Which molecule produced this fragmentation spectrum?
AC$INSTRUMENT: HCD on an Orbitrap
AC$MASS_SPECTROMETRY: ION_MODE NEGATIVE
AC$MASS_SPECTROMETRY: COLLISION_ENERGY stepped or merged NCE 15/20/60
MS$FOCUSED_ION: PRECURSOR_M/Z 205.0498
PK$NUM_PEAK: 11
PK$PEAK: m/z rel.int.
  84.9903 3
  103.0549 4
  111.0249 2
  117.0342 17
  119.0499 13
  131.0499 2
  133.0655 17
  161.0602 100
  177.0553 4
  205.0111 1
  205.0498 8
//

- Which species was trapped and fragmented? [M-H]-
- What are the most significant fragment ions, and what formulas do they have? 177.0553 C10H9O3-; 161.0602 C10H9O2-; 133.0655 C9H9O-; 119.0499 C8H7O-; 117.0342 C8H5O-; 103.0549 C8H7-
- Which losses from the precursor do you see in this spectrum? CO (carbon monoxide) to 177.0553; CO2 (carbon dioxide) to 161.0602
- Formula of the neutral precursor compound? C11H10O4
- RDB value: 7
- Write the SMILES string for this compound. COc1cccc2c(C)c(C(=O)O)oc12
